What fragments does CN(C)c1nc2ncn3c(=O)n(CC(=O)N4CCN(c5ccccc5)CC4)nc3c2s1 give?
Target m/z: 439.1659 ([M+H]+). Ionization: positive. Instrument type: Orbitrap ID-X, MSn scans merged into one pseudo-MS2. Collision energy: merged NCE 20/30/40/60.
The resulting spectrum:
> 439.1658;999 = C20H23N8O2S+
> 244.1081;990
> 159.0915;611 = C10H11N2+
> 179.0385;556
> 160.0994;471 = C10H12N2+
> 234.0444;455 = C9H8N5OS+
> 222.0445;379
> 221.0366;347
> 249.0554;335 = C9H9N6OS+
> 192.0100;224
> 152.0275;197
> 100.0214;138
> 197.0492;125
> 131.0728;115 = C9H9N+
> 104.0493;114 = C7H6N+
> 70.0524;102
